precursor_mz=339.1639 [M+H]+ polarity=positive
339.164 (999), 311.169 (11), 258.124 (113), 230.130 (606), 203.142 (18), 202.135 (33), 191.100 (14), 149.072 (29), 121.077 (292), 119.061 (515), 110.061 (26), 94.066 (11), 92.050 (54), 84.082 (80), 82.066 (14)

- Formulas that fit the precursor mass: C14H25F2N2O3P (-1.4 ppm), C16H29ClFO2P (-3.4 ppm), C16H20F2N4O2 (+3.5 ppm), C19H27FS2 (+8.3 ppm); 43 CHNOPSFCl formulas within 10 ppm
- Which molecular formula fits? C16H20F2N4O2
- Molecular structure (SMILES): O=C(NCC(F)F)C1CCCCN1C(=O)c1ccnc(C2CC2)n1
- Instrument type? Bruker timsTOF Pro 2
- Energy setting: stepped 20/40/60 eV
- CCS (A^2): 178.7
